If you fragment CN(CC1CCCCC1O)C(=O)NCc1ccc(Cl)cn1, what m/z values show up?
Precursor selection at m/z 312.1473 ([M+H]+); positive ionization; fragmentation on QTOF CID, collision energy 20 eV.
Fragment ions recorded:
88.039 0.05
126.011 0.03 C6H5ClN+
126.128 0.10 C8H16N+
143.037 0.04 C6H8ClN2+
144.139 1.00 C8H18NO+
169.017 0.44 C7H6ClN2O+
170.118 0.03 C9H16NO2+
294.137 0.04 C15H21ClN3O+
312.148 0.16 C15H23ClN3O2+
CCS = 173.2
